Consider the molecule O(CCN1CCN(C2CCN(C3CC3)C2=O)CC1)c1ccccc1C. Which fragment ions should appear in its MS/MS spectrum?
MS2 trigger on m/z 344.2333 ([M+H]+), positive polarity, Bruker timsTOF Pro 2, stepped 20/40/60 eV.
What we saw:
strong (>30%): 344.2342 [C20H30N3O2+]
medium (5-30%): 70.0655 [C4H8N+] 97.0779 [C5H9N2+] 112.1000 [C6H12N2+] 167.1188 [C9H15N2O+] 247.1812 [C15H23N2O+]
weak (<5%): 84.0811 [C5H10N+] 96.0815 [C6H10N+] 99.0938 [C5H11N2+] 135.0809 [C9H11O+] 178.1234 [C11H16NO+] 218.1417 [C13H18N2O+]
